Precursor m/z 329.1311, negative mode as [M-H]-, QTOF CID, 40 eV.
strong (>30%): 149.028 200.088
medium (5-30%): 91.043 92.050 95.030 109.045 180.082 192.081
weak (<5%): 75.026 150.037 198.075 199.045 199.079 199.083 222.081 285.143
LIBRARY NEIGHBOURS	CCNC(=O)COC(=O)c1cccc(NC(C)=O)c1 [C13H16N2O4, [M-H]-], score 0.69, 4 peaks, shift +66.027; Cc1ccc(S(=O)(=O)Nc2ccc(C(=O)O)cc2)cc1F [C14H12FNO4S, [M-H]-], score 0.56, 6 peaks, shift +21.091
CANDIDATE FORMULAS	C9H21F2N6O3P (+0.9 ppm), C18H19FN2O3 (+1.2 ppm), C18H22ClF3 (+6.6 ppm); 59 CHNOPSFCl formulas within 10 ppm
FORMULA	C18H19FN2O3
FRAGMENTS	150.037 C8H5FNO-, 149.028 C8H4FNO-, 95.030 C6H4F-, 92.050 C6H6N-
SMILES	CCCN(Cc1ccccc1F)C(=O)c1cc(C(=O)O)cnc1C
